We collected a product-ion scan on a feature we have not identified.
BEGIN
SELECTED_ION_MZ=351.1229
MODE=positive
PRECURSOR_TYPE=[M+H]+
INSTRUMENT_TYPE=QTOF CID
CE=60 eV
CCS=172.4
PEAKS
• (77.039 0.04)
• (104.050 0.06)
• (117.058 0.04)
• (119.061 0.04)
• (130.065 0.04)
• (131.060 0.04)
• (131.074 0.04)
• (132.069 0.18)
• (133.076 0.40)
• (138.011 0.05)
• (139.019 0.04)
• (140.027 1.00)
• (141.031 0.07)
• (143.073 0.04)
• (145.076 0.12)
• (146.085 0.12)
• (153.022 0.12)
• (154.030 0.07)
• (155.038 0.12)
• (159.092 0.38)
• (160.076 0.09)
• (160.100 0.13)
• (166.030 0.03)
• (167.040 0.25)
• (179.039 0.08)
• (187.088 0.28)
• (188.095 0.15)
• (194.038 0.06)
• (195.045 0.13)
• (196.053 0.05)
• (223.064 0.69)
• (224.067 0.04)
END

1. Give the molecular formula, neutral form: C16H19ClN4O3
2. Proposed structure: COC(C)c1noc(CNc2cc(N3CCCC3=O)ccc2Cl)n1
